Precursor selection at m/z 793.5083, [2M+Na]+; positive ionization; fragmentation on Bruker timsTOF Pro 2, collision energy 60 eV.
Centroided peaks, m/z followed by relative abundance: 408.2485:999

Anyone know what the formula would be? C20H31N7O
Top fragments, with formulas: 408.2485 C20H31N7NaO+
